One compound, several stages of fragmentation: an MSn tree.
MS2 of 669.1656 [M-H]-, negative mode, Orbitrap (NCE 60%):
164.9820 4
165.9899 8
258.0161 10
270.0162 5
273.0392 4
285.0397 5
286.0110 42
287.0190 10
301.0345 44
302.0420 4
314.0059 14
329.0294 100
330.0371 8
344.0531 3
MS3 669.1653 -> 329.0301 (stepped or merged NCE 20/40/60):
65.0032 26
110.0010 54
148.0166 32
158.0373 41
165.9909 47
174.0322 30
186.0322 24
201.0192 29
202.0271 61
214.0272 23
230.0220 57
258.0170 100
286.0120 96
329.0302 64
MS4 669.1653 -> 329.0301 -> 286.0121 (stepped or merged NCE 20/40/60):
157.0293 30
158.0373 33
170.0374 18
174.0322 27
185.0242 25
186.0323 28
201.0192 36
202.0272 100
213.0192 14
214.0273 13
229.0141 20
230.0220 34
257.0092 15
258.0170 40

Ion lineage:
C29H33O18- -(C13H24O10)-> C16H9O8- -(C2H3O)-> C14H6O7-
Predicted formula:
C29H34O18
Compound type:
Flavonoids
2D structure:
COc1cc(-c2oc3c(OC)c(O)cc(O)c3c(=O)c2OC2OC(CO)C(O)C(O)C2OC2OC(CO)C(O)C(O)C2O)ccc1O
Name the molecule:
Limocitrin 3-O-sophoroside
It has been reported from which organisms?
Paeonia tenuifolia
